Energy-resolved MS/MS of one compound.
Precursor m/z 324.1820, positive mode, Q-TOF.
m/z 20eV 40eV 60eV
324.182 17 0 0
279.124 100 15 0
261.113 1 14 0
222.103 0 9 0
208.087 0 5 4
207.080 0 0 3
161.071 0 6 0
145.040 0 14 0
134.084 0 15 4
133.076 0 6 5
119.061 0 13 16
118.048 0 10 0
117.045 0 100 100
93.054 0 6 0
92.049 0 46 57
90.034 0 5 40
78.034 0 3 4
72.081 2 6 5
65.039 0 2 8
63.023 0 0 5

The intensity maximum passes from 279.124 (C16H15N4O+) at low energy to 117.045 (C7H5N2+) at high energy.
{"adduct": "[M+H]+", "formula": "C18H21N5O", "smiles": "c1(C#N)ccc(C(=O)N(CCN(C)C)Cc2ccccn2)nc1C", "name": "5-cyano-N-[2-(dimethylamino)ethyl]-6-methyl-N-[(pyridin-2-yl)methyl]pyridine-2-carboxamide"}
